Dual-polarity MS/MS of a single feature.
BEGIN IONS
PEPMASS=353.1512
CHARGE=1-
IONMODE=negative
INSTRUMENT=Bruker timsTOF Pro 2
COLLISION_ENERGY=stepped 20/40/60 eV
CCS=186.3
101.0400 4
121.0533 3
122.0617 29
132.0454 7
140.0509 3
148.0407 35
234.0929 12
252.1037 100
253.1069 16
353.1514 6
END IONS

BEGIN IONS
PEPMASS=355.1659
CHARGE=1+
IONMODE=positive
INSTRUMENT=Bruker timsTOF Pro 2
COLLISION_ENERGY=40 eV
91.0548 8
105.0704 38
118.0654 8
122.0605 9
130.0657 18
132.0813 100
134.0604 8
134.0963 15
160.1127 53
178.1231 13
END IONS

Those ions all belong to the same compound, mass 354.1585 from 353.1512 as [M-H]-; 354.1586 from 355.1659 as [M+H]+.
- Determine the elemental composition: C20H22N2O4
- Which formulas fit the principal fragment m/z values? from the [M-H]- precursor, 252.1037 C16H14NO2-; 234.0929 C16H12NO-; 148.0407 C8H6NO2-; 132.0454 C8H6NO-; 122.0617 C7H8NO-
- Connectivity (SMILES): Cc1ccc(O)c(NC(=O)C(Cc2ccccc2)N2CCCOC2=O)c1
